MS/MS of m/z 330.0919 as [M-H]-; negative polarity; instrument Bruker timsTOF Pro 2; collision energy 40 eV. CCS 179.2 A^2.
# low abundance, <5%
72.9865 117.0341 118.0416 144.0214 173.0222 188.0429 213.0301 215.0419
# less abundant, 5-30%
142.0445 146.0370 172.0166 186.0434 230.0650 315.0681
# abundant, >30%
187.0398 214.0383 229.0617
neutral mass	331.0991
precursor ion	C16H16N3O3S-
fragments	315.0681 C15H13N3O3S-, 187.0398 C11H7O3-, 142.0445 C5H8N3S-
neutral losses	CH3 (a methyl radical) to 315.0681
formula	C16H17N3O3S
rdbe	10
groups	amide, methoxy, benzene ring, furan
smiles	COc1ccc2occ(CC(=O)Nc3nnc(C(C)C)s3)c2c1
